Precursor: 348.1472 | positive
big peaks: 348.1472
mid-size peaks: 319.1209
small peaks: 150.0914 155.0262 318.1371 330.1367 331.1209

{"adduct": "[M+H]+", "candidate_formulas": "C18H22ClN3O2 (-0.4 ppm), C10H24Cl2FN7O (-1.2 ppm), C15H26Cl2F3N (+1.4 ppm), C19H17N5O2 (+4.9 ppm); 29 CHNOPSFCl formulas within 5 ppm", "formula": "C18H22ClN3O2", "smiles": "COc1cccc(Cn2cnc3c2CCNC32CCOCC2)c1Cl", "instrument": "Orbitrap ID-X", "collision_energy": "20% (normalized)"}
